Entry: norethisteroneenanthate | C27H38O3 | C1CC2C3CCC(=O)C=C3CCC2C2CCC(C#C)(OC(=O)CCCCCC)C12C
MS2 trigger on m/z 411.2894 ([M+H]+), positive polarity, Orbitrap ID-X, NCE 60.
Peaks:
109.064(1.000) "C7H9O+"
91.054(0.985) "C7H7+"
83.049(0.711) "C5H7O+"
79.054(0.654) "C6H7+"
143.085(0.607) "C11H11+"
105.070(0.583) "C8H9+"
117.069(0.512) "C9H9+"
131.085(0.453) "C10H11+"
81.069(0.433) "C6H9+"
119.085(0.335) "C9H11+"
129.070(0.330) "C10H9+"
141.070(0.301) "C11H9+"
